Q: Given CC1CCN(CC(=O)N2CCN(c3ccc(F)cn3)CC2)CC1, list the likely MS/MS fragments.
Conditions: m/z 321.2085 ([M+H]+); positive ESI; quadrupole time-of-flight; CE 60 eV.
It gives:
strong (>30%): 112.1128 [C7H14N+]
medium (5-30%): 70.0658 [C4H8N+]
CCS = 180.5
